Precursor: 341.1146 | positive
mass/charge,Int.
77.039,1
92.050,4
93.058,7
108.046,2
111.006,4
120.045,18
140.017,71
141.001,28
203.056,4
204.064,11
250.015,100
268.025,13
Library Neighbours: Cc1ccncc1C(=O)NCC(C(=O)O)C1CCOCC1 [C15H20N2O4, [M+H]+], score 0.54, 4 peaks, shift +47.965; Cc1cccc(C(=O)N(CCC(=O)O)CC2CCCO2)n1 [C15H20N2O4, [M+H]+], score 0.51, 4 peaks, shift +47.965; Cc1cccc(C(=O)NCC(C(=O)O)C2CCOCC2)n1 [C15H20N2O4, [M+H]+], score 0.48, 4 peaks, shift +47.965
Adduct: [M+NH4]+
Formula: C13H16F3NO3S
Precursor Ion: C13H20F3N2O3S+
Groups: amide; sulfone; benzene ring; trifluoromethyl
Smiles: CC(C)(C)S(=O)(=O)c1ccc(NC(=O)CC(F)(F)F)cc1
Name: 3,3,3-trifluoro-N-[4-(2-methylpropane-2-sulfonyl)phenyl]propanamide
Instrument: Bruker timsTOF Pro 2
Collision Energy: 40 eV
Ccs: 252.4
